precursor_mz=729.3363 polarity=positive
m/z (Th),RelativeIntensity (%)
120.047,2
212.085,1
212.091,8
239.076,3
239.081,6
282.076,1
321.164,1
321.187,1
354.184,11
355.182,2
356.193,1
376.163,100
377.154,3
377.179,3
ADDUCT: [2M+Na]+
FORMULA: C20H23N3O3
FRAGMENTS: 376.163 C20H23N3NaO3+, 239.081 C14H11N2O2+
RDBE: 11
SMILES: O=C(Nc1ccc(C(=O)N2CCCC2)cc1)c1noc2c1CCCCC2
INSTRUMENT: Bruker timsTOF Pro 2
COLLISION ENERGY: 60 eV
CCS: 283.4
